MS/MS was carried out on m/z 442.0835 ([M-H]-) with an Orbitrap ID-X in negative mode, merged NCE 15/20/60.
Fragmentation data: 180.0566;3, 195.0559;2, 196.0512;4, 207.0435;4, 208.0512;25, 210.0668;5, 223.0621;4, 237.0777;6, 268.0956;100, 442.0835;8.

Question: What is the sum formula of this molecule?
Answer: C21H19Cl2N5O2
Question: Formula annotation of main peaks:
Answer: 237.0777 C13H9N4O-; 223.0621 C12H7N4O-; 210.0668 C12H8N3O-; 208.0512 C12H6N3O-
Question: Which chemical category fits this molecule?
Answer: Organoheterocyclic compounds > Benzopyrazoles > Indazoles
Question: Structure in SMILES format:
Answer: CC(Oc1ccc2[nH]nc(C=Cc3cnn(CCO)c3)c2c1)c1c(Cl)cncc1Cl
